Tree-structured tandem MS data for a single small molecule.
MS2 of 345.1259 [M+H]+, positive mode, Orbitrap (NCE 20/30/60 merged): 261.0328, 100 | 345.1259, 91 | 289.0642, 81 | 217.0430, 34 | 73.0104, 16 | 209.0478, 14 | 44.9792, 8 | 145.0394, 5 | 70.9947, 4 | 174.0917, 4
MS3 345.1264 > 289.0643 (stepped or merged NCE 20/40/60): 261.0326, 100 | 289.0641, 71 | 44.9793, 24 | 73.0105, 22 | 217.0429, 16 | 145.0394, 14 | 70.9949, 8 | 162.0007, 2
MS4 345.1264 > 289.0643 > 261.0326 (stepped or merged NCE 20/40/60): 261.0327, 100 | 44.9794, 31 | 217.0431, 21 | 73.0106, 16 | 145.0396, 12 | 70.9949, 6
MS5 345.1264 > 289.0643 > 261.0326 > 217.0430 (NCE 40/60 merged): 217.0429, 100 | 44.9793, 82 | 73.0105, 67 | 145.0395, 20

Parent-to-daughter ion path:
C18H21N2O3S+ -(C4H8)-> C14H13N2O3S+ -(C2H4)-> C12H9N2O3S+ -(CO2)-> C11H9N2OS+
What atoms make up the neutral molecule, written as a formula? C18H20N2O3S
Annotation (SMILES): CCCCOc1ccc(-c2nc(C)c(C(=O)OCC)s2)cc1C#N
